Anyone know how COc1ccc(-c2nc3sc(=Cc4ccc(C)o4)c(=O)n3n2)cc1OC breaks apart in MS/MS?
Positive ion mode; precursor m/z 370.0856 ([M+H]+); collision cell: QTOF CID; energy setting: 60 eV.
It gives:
> 30 %: 164.0716	148.0402	122.0369	151.0333	149.0490	134.0067	135.0560	133.0291
CCS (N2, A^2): 191.1
